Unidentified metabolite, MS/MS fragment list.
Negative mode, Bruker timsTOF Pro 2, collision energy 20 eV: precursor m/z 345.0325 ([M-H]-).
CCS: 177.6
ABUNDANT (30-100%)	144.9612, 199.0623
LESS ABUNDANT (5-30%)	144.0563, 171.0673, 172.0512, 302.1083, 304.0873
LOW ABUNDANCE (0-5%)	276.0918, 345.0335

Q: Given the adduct [M-H]-, what is the neutral mass? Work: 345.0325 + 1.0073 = 346.0398 Da.
formula_candidates=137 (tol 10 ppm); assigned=C16H12Cl2N4O; error=+2.8 ppm; rdbe=12
My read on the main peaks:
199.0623 C10H7N4O-, loss of C6H4Cl2
171.0673 C9H7N4-, loss of C7H4Cl2O
144.9612 C6H3Cl2-, loss of C10H8N4O
144.0563 C8H6N3-, loss of C8H5Cl2NO
What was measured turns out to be O=C(NCc1cccc(-n2cncn2)c1)c1c(Cl)cccc1Cl, i.e. C16H12Cl2N4O.
